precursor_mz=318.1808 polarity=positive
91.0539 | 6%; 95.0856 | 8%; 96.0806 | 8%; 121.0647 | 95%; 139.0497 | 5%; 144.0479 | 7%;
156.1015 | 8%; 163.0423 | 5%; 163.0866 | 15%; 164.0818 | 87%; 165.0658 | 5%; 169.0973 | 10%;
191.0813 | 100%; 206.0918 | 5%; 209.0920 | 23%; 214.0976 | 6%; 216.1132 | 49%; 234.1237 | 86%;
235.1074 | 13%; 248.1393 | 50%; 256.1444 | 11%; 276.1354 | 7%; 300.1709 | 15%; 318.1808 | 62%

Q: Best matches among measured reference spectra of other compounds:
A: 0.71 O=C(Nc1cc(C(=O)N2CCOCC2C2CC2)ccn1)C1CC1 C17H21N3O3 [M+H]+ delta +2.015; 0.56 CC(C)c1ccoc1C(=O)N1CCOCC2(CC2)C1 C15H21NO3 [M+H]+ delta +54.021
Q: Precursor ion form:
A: [M+H]+
Q: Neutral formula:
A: C17H23N3O3
Q: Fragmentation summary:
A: 248.1393 C13H18N3O2+; 234.1237 C12H16N3O2+; 191.0813 C10H11N2O2+; 164.0818 C8H10N3O+; 121.0647 C8H9O+
Q: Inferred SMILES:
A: CC(C)C(=O)Nc1cc(C(=O)N2CCOCC2C2CC2)ccn1
Q: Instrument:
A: Orbitrap ID-X
Q: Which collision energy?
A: NCE 30%
